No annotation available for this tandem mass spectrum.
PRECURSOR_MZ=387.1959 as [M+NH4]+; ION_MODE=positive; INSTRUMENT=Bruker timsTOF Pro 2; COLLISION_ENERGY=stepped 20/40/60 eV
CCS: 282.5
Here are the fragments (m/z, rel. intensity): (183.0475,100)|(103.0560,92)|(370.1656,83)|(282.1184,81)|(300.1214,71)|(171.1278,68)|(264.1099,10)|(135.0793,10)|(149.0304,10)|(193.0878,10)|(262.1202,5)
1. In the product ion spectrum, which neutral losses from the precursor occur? H3N (ammonia from the adduct) to 370.1656
2. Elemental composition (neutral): C18H27NO5S
3. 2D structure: COc1cc(C)c(S(=O)(=O)N2CC(C)(C)OC3(CCOC3)C2)c(C)c1
